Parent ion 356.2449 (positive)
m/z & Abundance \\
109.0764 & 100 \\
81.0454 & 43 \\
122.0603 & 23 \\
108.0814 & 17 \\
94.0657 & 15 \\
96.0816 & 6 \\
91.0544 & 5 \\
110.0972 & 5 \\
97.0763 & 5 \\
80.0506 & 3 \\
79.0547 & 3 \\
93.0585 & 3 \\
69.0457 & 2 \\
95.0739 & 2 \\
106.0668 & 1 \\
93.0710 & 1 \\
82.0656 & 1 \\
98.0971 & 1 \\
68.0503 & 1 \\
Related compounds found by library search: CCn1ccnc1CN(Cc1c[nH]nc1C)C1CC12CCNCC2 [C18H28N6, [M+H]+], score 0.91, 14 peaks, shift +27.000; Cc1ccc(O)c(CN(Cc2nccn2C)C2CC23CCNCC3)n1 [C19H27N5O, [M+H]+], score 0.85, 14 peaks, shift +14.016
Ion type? [M+H]+
Deduce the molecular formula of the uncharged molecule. C20H29N5O
functional_groups: secondary amine, tertiary amine, pyridine, piperidine, imidazole
Structure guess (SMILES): CCn1ccnc1CN(Cc1nc(C)ccc1O)C1CC12CCNCC2
Which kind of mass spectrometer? Bruker timsTOF Pro 2
Collision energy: 60 eV
Collision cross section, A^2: 183.0
